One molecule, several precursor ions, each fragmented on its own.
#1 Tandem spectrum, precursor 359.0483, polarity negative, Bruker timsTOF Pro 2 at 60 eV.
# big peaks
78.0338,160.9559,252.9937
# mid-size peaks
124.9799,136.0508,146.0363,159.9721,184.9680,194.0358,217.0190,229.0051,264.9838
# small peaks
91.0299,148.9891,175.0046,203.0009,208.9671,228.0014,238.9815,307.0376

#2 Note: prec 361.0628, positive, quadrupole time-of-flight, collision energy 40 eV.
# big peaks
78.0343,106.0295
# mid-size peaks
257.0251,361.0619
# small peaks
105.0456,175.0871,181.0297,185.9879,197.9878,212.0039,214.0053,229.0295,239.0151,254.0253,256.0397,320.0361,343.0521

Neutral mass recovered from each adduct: 360.0556 from 359.0483 as [M-H]-; 360.0555 from 361.0628 as [M+H]+.
Question: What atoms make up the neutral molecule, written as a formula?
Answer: C17H14Cl2N4O
Question: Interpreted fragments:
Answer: from the [M-H]- precursor, 264.9838 C11H5Cl2N3O-; 252.9937 C11H7Cl2N2O-; 136.0508 C6H6N3O-; 91.0299 C5H3N2-; 78.0338 C5H4N-
Question: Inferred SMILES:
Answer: Cc1nn(-c2ccc(Cl)c(Cl)c2)c(NC(=O)c2cccnc2)c1C
